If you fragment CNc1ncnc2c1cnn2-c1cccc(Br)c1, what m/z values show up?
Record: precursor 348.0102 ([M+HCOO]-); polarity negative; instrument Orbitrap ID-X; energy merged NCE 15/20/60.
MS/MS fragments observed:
Strong (>30%) at m/z 78.9184, 302.0048.
Medium (5-30%) at m/z 44.9977, 218.9558.
Weak (<5%) at m/z 64.0062, 65.0140, 79.0296, 180.0437, 285.9732.
